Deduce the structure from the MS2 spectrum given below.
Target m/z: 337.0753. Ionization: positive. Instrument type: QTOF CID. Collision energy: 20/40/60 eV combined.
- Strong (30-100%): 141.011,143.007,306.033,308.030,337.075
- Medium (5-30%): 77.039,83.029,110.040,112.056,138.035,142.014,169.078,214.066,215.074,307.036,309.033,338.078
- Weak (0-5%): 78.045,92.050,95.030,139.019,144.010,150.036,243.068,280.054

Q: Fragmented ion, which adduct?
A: [M+H]+
Q: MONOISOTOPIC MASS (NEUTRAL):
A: 336.0677
Q: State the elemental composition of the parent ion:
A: C16H15ClFN2O3+
Q: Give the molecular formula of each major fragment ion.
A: 306.033 C15H10ClFNO3+; 141.011 C7H6ClO+; 138.035 C7H5FNO+; 112.056 C6H7FN+; 110.040 C6H5FN+
Q: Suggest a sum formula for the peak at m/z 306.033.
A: C15H10ClFNO3+
Q: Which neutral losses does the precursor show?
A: CH5N (methylamine) to 306.033
Q: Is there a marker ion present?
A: 77.039 = phenyl
Q: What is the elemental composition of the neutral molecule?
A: C16H14ClFN2O3
Q: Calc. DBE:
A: 10
Q: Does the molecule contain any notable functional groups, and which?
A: amide, phenol, benzene ring, aryl fluoride, aryl chloride
Q: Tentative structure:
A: CNC(=O)c1cc(NC(=O)Cc2ccc(O)cc2Cl)ccc1F
Q: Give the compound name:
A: 5-[2-(2-chloro-4-hydroxyphenyl)acetamido]-2-fluoro-N-methylbenzamide
